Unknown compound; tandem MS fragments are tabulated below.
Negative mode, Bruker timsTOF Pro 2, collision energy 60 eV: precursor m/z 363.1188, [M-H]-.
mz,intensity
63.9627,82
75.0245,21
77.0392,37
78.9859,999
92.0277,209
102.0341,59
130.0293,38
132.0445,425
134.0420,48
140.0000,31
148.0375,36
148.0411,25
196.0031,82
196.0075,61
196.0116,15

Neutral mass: 364.1257. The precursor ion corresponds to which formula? C18H20FN2O3S-. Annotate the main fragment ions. 196.0075 C8H6NO3S-; 134.0420 C8H5FN-; 132.0445 C8H6NO-; 130.0293 C8H4NO-; 102.0341 C7H4N-; 78.9859 CH3O2S-; 77.0392 C6H5-; 63.9627 O2S-. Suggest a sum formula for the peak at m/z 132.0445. C8H6NO-. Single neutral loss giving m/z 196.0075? C10H14FN. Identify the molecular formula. C18H21FN2O3S. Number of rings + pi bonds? 9. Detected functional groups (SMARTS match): amide, sulfone, tertiary amine, benzene ring, aryl fluoride. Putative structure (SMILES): CN(C)C(CNC(=O)c1cccc(S(C)(=O)=O)c1)c1cccc(F)c1. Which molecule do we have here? N-[2-(dimethylamino)-2-(3-fluorophenyl)ethyl]-3-methanesulfonylbenzamide.
